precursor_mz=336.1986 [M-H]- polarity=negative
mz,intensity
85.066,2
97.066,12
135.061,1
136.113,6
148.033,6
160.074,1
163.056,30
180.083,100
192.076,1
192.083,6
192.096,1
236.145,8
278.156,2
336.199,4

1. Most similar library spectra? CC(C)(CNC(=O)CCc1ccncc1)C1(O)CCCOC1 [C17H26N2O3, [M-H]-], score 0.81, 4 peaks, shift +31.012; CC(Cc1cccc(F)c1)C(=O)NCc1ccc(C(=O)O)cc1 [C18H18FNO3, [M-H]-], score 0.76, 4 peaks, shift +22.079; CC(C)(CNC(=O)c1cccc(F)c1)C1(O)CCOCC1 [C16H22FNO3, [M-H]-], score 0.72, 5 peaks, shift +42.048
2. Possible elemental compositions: C12H28FN7OS (-0.4 ppm), C19H28FNO3 (+1.6 ppm), C12H25F2N7O2 (+6.2 ppm), C14H31N3O4S (+7.0 ppm), C17H27F4NO (+8.9 ppm); 21 CHNOPSFCl formulas within 10 ppm
3. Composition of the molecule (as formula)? C19H28FNO3
4. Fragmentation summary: 236.145 C14H19FNO-; 180.083 C10H11FNO-; 163.056 C10H8FO-; 148.033 C9H5FO-; 97.066 C6H9O-
5. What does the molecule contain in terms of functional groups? amide; alcohol; benzene ring; aryl fluoride
6. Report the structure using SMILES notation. CC(CC(=O)NCC(C)(C)C1(O)CCOCC1)c1ccc(F)cc1
7. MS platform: Bruker timsTOF Pro 2
8. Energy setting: 40 eV
9. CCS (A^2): 184.6
